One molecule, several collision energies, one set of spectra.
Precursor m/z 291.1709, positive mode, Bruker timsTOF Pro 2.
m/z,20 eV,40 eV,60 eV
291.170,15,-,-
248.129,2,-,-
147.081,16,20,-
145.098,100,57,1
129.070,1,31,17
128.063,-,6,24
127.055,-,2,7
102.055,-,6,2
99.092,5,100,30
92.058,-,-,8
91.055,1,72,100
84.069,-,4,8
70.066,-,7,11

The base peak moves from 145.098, C6H13N2O2+, at the lowest energy to 91.055, C7H7+, at the highest.
{"adduct": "[M+H]+", "formula": "C16H22N2O3", "smiles": "O=C(O)CN1CCN(C(=O)CCCc2ccccc2)CC1"}
